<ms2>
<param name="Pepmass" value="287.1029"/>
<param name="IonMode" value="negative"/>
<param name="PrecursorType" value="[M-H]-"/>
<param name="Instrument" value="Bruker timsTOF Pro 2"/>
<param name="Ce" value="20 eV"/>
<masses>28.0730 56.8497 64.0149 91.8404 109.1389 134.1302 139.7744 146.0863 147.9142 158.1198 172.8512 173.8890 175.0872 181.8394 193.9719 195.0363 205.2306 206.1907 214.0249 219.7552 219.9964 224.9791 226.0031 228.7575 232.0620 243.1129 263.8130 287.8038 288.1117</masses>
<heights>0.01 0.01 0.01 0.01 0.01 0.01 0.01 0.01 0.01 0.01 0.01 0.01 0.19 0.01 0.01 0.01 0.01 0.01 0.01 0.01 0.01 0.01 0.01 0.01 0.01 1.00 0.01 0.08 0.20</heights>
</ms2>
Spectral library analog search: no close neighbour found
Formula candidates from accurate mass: C15H16N2O4 (-2.9 ppm), C7H18ClFN6O3 (-3.9 ppm), C18H15F3 (-8.4 ppm), C12H23ClF2OS (-8.5 ppm); 37 CHNOPSFCl formulas within 10 ppm
Which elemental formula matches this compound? C15H16N2O4
Sum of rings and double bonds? 9
Compound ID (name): 2-{[3-(2-oxopyrrolidin-1-yl)phenyl]carbamoyl}cyclopropane-1-carboxylic acid
Please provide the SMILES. O=C(O)C1CC1C(=O)Nc1cccc(N2CCCC2=O)c1
